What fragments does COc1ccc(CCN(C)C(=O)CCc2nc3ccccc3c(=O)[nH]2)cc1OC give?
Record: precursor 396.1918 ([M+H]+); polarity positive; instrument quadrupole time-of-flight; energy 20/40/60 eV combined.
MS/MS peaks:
BEGIN PEAKS
[105.0707,2] "C8H9+"
[120.0451,3]
[130.0659,5] "C9H8N+"
[132.0452,5]
[134.0728,2]
[150.0683,8]
[155.0610,3] "C10H7N2+"
[165.0917,40] "C10H13O2+"
[173.0716,74] "C10H9N2O+"
[196.1338,52] "C11H18NO2+"
[201.0664,100] "C11H9N2O2+"
[396.1925,27] "C22H26N3O4+"
END PEAKS
Ion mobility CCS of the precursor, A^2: 181.6
